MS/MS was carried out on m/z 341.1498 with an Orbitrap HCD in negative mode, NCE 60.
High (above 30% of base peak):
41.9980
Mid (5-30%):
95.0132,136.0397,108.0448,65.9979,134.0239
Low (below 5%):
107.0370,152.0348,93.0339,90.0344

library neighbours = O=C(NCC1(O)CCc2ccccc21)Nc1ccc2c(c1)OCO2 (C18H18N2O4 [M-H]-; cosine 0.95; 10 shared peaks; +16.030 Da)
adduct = [M-H]-
candidate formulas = C14H31ClN2OS2 (+1.3 ppm), C19H22N2O4 (-2.6 ppm), C19H28ClFS (-3.9 ppm); 26 CHNOPSFCl formulas within 5 ppm
formula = C19H22N2O4
fragments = 136.0397 C7H6NO2-; 134.0239 C7H4NO2-; 108.0448 C6H6NO-; 95.0132 C5H3O2-; 41.9980 CNO-
groups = alcohol; urea; benzene ring
smiles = CC(O)(CCc1ccccc1)CNC(=O)Nc1ccc2c(c1)OCO2
